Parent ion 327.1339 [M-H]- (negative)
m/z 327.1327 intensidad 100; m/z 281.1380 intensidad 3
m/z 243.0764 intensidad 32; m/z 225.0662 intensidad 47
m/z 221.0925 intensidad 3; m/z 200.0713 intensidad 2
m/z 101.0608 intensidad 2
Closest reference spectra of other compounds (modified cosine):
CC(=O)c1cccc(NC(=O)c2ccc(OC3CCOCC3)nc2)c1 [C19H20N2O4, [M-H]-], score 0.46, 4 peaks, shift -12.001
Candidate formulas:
C14H24F3O3P (-1.0 ppm), C15H24ClF3O2 (-1.6 ppm), C17H23F2O2P (+2.4 ppm), C18H20N2O4 (-3.4 ppm), C16H19F3N2O2 (+4.0 ppm); 24 CHNOPSFCl formulas within 5 ppm
From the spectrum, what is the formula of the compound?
C18H20N2O4
Compound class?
Pyridines and derivatives / Pyridinecarboxylic acids and derivatives
Best-matching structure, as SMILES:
CC(C)CC(=O)n1cc(C(N)=O)c(=O)cc1C(O)c1ccccc1
Instrument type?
Orbitrap ID-X
CE:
NCE 20
